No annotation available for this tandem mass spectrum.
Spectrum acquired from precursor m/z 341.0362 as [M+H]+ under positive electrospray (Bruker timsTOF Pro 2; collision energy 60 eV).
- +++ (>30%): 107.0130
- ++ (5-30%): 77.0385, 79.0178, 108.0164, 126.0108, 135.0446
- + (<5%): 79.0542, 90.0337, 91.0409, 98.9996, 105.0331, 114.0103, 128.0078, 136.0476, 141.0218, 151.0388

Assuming [M+H]+, what neutral mass results? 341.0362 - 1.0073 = 340.0289 Da.
Only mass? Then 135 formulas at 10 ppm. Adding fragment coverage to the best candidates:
C9H10F2N4O6S 0.0 ppm, 100%
C12H7ClF2N6O2 +0.6 ppm, 100%
C14H13ClN2O4S +1.4 ppm, 99%
C12H6F6N2O3 +1.9 ppm, 100%
No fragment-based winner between C14H13ClN2O4S and C12H6F6N2O3; C14H13ClN2O4S is assigned (+1.4 ppm, RDBE 9).
Formulas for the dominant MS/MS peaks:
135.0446 C8H7O2+, loss of C6H7ClN2O2S
126.0108 C6H5ClN+, loss of C8H9NO4S
107.0130 C6H3O2+, loss of C8H11ClN2O2S
79.0178 C5H3O+, loss of C9H11ClN2O3S
77.0385 C6H5+, loss of C8H9ClN2O4S; phenyl
Bond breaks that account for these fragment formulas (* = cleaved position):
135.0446 *c1ccc2c(c1)OCCO2
126.0108 *Cc1ncccc1Cl
Verdict: O=S(=O)(NCc1ncccc1Cl)c1ccc2c(c1)OCCO2 (formula C14H13ClN2O4S).
